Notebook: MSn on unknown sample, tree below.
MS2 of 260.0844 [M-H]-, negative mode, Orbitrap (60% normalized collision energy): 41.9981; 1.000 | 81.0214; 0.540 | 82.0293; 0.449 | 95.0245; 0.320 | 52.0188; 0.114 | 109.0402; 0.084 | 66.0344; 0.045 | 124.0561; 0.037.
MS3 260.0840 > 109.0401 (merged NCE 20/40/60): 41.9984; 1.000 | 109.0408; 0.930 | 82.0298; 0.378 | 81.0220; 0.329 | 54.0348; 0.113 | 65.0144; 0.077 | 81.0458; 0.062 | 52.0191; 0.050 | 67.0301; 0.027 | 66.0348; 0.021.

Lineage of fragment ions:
C13H11FN3O2- -(C8H6FNO)-> C5H5N2O-
Molecular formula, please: C13H12FN3O2. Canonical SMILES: c1cc(F)c(C)cc1NC(=O)Cn1cccnc1=O.
